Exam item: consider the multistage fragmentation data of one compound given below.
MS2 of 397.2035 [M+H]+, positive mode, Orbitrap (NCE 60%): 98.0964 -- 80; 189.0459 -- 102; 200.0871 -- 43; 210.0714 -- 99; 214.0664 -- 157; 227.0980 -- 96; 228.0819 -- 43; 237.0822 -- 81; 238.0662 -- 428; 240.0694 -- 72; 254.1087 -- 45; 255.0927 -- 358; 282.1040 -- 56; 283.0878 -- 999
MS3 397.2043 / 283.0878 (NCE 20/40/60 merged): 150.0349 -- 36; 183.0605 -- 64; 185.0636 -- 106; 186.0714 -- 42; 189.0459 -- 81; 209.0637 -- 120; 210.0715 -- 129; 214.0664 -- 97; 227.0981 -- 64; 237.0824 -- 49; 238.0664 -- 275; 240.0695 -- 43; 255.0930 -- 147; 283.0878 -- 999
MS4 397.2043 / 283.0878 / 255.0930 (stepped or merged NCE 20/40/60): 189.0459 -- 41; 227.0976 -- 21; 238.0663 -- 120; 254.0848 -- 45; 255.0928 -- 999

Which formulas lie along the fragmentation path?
C22H26FN4O2+, minus C6H14N2 gives C16H12FN2O2+, minus CO gives C15H12FN2O+
Formula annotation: C22H25FN4O2. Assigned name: Toceranib. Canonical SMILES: O=C(NCCN1CCCC1)c1c(C)[nH]c(C=C2C(=O)Nc3ccc(F)cc32)c1C.
